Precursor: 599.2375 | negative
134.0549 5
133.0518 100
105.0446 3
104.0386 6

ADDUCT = [2M-H]-
NEUTRAL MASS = 300.1222
FORMULA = C15H16N4O3
RDBE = 10
SMILES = O=C(O)C1(C(=O)Nc2ccc3[nH]nnc3c2)CC2(CCC2)C1
INSTRUMENT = Bruker timsTOF Pro 2
COLLISION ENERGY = 60 eV
CCS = 238.2
